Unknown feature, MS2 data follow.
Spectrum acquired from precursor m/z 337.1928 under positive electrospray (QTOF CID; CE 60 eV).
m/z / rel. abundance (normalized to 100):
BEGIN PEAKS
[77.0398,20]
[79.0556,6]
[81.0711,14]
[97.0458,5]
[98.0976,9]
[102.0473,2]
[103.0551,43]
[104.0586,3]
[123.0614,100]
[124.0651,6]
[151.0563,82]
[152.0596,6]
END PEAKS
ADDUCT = [M+H]+
NEUTRAL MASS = 336.1849
PRECURSOR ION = C18H26FN2O3+
FORMULA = C18H25FN2O3
GROUPS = amide, secondary amine, benzene ring, aryl fluoride
SMILES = O1COCc2cc(F)cc(CCNC3CCC(NC(C)=O)CC3)c21
NAME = N-(4-{[2-(6-fluoro-2,4-dihydro-1,3-benzodioxin-8-yl)ethyl]amino}cyclohexyl)acetamide
